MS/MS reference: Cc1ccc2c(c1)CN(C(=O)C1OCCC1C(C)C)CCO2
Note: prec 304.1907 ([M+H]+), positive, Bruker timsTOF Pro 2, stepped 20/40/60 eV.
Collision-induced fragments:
strong (>30%): 113.0963 184.1343 304.1919
medium (5-30%): 83.0857 95.0861 164.1079 182.1184
weak (<5%): 147.0810 192.1026 276.1968
